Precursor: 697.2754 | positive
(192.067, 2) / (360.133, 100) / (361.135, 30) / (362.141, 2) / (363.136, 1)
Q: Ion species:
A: [2M+Na]+
Q: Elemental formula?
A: C19H19N3O3
Q: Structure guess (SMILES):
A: CN(Cc1ccc(C#N)cc1)C(=O)C1CCCN1C(=O)c1ccco1
Q: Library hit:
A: N-[(4-cyanophenyl)methyl]-1-(furan-2-carbonyl)-N-methylpyrrolidine-2-carboxamide
Q: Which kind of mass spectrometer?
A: Bruker timsTOF Pro 2
Q: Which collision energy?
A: 40 eV
Q: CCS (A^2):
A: 237.5
